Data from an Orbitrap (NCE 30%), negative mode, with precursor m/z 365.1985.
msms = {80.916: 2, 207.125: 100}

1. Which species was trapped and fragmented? [M-H]-
2. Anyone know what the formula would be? C21H26N4O2
3. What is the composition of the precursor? C21H25N4O2-
4. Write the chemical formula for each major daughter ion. 207.125 C10H15N4O-
5. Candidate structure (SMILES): N(C(C)=O)c1cn[nH]c1C1CCCN(C(=O)C2CCCc3ccccc32)C1
6. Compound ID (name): N-{3-[1-(1,2,3,4-tetrahydronaphthalene-1-carbonyl)piperidin-3-yl]-1H-pyrazol-4-yl}acetamide
